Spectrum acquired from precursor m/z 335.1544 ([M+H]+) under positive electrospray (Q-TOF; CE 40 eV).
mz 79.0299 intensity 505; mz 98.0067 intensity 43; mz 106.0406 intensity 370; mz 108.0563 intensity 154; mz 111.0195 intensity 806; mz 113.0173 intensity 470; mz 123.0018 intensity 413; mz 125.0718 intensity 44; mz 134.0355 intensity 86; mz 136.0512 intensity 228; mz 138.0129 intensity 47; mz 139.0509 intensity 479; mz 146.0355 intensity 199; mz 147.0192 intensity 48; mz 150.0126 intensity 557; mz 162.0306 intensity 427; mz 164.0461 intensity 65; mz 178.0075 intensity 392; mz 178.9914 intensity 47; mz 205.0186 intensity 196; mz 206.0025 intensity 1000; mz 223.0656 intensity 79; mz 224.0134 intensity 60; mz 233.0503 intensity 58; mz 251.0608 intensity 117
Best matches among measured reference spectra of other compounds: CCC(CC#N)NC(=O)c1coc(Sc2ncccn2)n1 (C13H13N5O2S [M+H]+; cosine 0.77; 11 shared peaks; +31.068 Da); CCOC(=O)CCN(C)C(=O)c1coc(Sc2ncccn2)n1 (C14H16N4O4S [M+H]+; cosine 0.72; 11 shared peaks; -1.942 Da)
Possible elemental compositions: C17H28Cl2O2 (+1.5 ppm), C16H22N4O2S (+2.3 ppm), C15H27ClN2O2S (-3.2 ppm), C15H26O6S (+6.3 ppm), C13H24Cl2N6 (+9.5 ppm); 55 CHNOPSFCl formulas within 10 ppm
Neutral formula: C16H22N4O2S
For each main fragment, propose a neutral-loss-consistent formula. 206.0025 C8H4N3O2S+; 150.0126 C6H4N3S+; 79.0299 C4H3N2+
Give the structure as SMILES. CCC(CC)CN(CC)C(=O)c1coc(Sc2ncccn2)n1
